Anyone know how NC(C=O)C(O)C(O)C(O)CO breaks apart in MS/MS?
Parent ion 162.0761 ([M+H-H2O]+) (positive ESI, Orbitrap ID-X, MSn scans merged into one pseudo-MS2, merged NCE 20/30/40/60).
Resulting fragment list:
{"ms2": [[41.039, 8], [42.034, 7], [44.049, 42], [56.049, 18], [60.044, 42], [69.033, 13], [70.065, 9], [72.044, 84], [84.044, 48], [85.028, 23], [96.044, 10], [97.028, 16], [98.060, 12], [126.055, 11], [144.065, 25], [162.076, 100]]}
